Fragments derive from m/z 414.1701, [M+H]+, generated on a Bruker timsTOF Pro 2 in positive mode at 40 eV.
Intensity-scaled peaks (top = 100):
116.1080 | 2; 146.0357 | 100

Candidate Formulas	C21H24ClN5O2 (+2.3 ppm), C13H25F2N7O4S (-6.9 ppm), C15H29Cl2N5O4 (+7.7 ppm), C19H23ClF3N5 (+8.3 ppm); 127 CHNOPSFCl formulas within 10 ppm
Formula	C21H24ClN5O2
Precursor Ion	C21H25ClN5O2+
Smiles	N1(C(CNC(=O)c2cnn3ncccc23)c2ccc(Cl)cc2)CCOC(C)(C)C1
